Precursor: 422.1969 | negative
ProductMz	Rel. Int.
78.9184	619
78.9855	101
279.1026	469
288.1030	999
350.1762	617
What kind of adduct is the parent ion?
[M-H]-
Determine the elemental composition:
C25H29NO5
Write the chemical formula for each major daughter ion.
350.1762 C22H24NO3-, 288.1030 C19H14NO2-, 279.1026 C18H15O3-
Enter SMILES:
c1(=O)oc2cc(C)cc(OC(C)C(=O)NCCCOC)c2c(C)c1Cc1ccccc1
Substance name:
2-[(3-benzyl-4,7-dimethyl-2-oxo-2H-chromen-5-yl)oxy]-N-(3-methoxypropyl)propanamide
Instrument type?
Orbitrap ID-X
Energy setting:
NCE 20
